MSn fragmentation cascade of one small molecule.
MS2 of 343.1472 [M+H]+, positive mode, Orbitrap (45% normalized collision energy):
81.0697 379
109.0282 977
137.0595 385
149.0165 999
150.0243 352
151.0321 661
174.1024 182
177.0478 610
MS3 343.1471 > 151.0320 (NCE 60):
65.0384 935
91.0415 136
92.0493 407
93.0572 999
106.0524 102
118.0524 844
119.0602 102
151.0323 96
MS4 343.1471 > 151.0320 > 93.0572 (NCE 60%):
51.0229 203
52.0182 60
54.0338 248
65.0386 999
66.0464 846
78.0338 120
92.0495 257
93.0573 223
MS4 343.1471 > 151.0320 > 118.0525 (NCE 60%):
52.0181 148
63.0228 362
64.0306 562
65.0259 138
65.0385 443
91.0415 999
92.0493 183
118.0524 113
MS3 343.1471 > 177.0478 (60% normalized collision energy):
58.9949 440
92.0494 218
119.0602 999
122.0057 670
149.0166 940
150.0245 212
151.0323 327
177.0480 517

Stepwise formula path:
C19H23N2O2S+ -(C12H16O2)-> C7H7N2S+ -(HS)-> C7H6N2+
C19H23N2O2S+ -(C10H14O2)-> C9H9N2S+
formula: C19H22N2O2S
smiles: CCC(C)Oc1ccc(OCCSc2nc3ccccc3[nH]2)cc1
